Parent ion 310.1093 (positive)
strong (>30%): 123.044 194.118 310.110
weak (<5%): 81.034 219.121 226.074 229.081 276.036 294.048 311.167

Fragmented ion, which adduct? [M+Na]+
Formulas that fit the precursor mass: C11H15F2N5O2 (+2.4 ppm), C13H21NO4S (+3.3 ppm), C6H16ClF2N9 (+5.4 ppm), C10H19F2NO6 (+7.1 ppm); 24 CHNOPSFCl formulas within 10 ppm
Chemical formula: C13H21NO4S
MS2 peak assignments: 194.118 C11H16NO2+; 123.044 C7H7O2+
Rings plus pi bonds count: 4
Can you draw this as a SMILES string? CCS(=O)(=O)CC(C)N(C)C(=O)c1cc(C)oc1C
Instrument: Bruker timsTOF Pro 2
Energy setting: 20/40/60 eV combined
Collision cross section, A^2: 171.8
